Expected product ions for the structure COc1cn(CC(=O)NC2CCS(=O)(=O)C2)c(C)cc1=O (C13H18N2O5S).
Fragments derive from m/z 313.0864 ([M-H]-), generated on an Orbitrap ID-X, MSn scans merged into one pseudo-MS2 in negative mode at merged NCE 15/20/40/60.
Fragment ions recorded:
313.0869 23 C13H17N2O5S-
195.0771 272 C9H11N2O3-
178.0506 23 C9H8NO3-
137.0719 743 C7H9N2O-
123.0318 31 C6H5NO2-
122.0485 999
121.0408 25
78.9852 32 CH3O2S-
63.9618 58 O2S-
